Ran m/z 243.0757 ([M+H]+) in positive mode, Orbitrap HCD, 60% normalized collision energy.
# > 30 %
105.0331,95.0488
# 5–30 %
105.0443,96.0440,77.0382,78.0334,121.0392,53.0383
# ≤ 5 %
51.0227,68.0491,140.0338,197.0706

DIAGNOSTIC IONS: 105.0331 = benzoyl; 77.0382 = phenyl
FORMULA: C13H10N2O3
GROUPS: carboxylic acid, amide, benzene ring, pyridine
SMILES: O=C(Nc1cnccc1C(=O)O)c1ccccc1
